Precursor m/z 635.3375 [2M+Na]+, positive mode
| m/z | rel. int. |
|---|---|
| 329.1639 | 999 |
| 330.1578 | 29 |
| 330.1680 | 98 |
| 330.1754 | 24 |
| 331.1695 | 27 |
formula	C17H23FN2O2
fragments	329.1639 C17H23FN2NaO2+
instrument	Bruker timsTOF Pro 2
collision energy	40 eV
ccs	251.3
